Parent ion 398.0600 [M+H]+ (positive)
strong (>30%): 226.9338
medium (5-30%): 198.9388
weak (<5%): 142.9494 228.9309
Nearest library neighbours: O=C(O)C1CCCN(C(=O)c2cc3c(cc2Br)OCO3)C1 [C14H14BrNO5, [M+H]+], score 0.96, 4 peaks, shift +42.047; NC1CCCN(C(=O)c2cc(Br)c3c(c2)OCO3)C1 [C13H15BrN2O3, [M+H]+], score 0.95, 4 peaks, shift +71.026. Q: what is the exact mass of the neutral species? 397.0525. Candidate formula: C17H20BrNO5. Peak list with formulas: 226.9338 C8H4BrO3+; 198.9388 C7H4BrO2+. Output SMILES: O(CC1CC1)CC1CN(C(=O)c2cc(Br)c3c(c2)OCO3)CCO1. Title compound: 4-(7-bromo-1,3-dioxaindane-5-carbonyl)-2-[(cyclopropylmethoxy)methyl]morpholine. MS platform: Bruker timsTOF Pro 2. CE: 40 eV. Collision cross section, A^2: 183.1.
